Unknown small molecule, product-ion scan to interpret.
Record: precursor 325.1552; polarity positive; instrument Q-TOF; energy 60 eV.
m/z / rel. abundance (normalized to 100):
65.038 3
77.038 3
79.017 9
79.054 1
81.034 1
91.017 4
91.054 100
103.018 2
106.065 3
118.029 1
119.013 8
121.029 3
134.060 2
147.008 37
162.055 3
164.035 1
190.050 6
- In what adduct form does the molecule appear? [M+H]+
- Which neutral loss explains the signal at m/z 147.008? C11H18N2
- What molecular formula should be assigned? C19H20N2O3
- Anyone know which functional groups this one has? amide; lactam; benzene ring
- SMILES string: CC(CNC(=O)c1ccc2c(c1)C(=O)NCCO2)c1ccccc1
